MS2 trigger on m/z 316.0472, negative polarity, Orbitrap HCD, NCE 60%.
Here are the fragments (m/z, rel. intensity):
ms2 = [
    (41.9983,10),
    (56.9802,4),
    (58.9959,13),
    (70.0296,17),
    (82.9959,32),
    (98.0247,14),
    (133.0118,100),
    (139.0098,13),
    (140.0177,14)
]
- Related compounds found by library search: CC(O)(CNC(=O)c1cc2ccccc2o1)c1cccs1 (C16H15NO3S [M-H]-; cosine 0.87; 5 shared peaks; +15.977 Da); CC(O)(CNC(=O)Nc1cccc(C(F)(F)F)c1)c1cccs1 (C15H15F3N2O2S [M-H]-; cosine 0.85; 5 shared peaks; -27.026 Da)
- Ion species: [M-H]-
- Neutral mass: 317.0544
- Which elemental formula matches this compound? C16H15NO2S2
- Functional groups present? amide, alcohol, benzene ring, thiophene
- Deduced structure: CC(O)(CNC(=O)c1ccsc1)c1cc2ccccc2s1
